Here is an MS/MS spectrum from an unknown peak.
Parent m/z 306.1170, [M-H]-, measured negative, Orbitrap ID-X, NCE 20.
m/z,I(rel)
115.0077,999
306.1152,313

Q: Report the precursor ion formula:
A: C16H20NO3S-
Q: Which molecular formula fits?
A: C16H21NO3S
Q: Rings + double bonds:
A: 7
Q: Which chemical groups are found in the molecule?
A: amide; alcohol; furan; thiophene
Q: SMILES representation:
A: Cc1cc(C(=O)NCCC(CCO)c2cccs2)c(C)o1
